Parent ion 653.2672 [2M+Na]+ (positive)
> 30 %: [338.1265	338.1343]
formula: C17H21N3OS
instrument: Bruker timsTOF Pro 2
collision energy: 20 eV
ccs: 276.9
